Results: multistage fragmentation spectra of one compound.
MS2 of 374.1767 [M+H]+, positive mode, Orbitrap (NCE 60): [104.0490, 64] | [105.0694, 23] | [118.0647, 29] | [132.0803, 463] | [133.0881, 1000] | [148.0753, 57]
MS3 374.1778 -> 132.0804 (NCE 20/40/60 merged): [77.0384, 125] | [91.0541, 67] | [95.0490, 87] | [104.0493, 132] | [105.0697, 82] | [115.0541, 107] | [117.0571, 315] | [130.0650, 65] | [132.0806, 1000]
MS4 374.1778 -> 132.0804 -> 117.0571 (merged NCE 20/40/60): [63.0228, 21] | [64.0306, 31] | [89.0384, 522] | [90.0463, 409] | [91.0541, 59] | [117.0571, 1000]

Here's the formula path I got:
C21H28NO3S+ -(C12H18O3S)-> C9H10N+ -(CH3)-> C8H7N+
Molecular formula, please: C21H27NO3S. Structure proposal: CCOc1cc(C)c(C(C)C)cc1S(=O)(=O)N1CCCc2ccccc21.
